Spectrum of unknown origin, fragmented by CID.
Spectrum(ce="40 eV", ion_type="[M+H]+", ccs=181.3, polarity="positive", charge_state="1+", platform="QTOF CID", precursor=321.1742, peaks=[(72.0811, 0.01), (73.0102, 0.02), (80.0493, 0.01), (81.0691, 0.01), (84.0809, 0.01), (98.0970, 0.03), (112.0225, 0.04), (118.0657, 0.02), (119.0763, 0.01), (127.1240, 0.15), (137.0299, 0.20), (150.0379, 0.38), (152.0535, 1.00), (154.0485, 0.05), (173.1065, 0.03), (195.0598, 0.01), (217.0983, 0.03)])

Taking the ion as [M+H]+, the neutral mass is 321.1742 - 1.0073 = 320.1669 Da.
formula_candidates=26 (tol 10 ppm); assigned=C16H24N4OS; error=-0.5 ppm; rdbe=7
Consistent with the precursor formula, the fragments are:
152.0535 C8H10NS+, loss of C8H15N3O
150.0379 C8H8NS+, loss of C8H17N3O
137.0299 C7H7NS+, loss of C9H18N3O
127.1240 C7H15N2+, loss of C9H10N2OS
112.0225 C5H6NS+, loss of C11H19N3O
98.0970 C6H12N+, loss of C10H13N3OS
We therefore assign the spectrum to Cc1cnc(C(NC(=O)N2CCN(C3CC3)CC2)C2CC2)s1, a compound of formula C16H24N4OS.
